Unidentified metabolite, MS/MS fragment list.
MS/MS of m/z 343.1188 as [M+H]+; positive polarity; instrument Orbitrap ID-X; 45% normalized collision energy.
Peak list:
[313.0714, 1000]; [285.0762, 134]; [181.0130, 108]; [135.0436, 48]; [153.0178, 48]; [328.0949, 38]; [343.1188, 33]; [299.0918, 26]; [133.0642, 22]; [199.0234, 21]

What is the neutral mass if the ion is [M+H]+? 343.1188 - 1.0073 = 342.1115 Da.
Of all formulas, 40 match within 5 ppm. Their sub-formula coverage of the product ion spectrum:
C11H20ClFN4O5 +2.6 ppm, 93%
C10H20FN4O6P +3.1 ppm, 93%
C15H14F4N4O +3.4 ppm, 93%
C19H18O6 +3.5 ppm, 98%
C17H20F2O3S +4.1 ppm, 98%
Fragment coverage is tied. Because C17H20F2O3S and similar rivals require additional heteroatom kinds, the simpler C19H18O6 is chosen (+3.5 ppm; RDBE 11).
MS2 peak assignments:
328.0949 C18H16O6+, loss of a methyl radical (CH3)
313.0714 C17H13O6+, loss of C2H6
285.0762 C16H13O5+, loss of C3H6O
153.0178 C7H5O4+, loss of C12H14O2; flavonoid A-ring RDA ion (1,3A+)
These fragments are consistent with 6-Demethoxytangeretin, C19H18O6 (COc1ccc(-c2cc(=O)c3c(OC)cc(OC)c(OC)c3o2)cc1).
Is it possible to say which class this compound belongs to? Flavonoids / O-methylated flavonoids
